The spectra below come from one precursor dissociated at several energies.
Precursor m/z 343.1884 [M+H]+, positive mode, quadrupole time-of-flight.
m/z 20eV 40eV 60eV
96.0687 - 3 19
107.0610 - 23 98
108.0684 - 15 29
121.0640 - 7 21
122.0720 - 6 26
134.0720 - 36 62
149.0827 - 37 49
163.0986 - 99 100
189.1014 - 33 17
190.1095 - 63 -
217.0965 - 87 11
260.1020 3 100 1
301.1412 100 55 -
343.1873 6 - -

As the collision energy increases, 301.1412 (C14H17N6O2+) gives way to 163.0986 (C8H11N4+) as the dominant ion.
1. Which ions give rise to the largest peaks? 301.1412 C14H17N6O2+, 260.1020 C11H12N6O2+, 163.0986 C8H11N4+, 96.0687 C5H8N2+
2. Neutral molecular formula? C17H22N6O2
3. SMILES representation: C=CCn1c(=O)c2c(nc(-n3nc(C)cc3C)n2C(C)C)n(C)c1=O
